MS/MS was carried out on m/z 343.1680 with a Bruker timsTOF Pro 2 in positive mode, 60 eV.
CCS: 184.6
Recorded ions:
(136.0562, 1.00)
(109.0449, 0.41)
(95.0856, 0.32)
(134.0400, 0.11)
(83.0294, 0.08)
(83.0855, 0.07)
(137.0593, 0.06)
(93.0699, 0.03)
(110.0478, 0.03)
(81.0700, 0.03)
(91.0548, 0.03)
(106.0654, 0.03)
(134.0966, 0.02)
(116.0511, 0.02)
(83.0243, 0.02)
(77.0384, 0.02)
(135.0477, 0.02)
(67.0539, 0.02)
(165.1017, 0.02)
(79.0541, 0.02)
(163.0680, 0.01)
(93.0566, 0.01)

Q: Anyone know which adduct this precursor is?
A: [M+H]+
Q: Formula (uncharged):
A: C17H19FN6O
Q: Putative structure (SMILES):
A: Cc1cc(-c2nnn(Cc3noc(C4CCCCC4)n3)n2)ccc1F
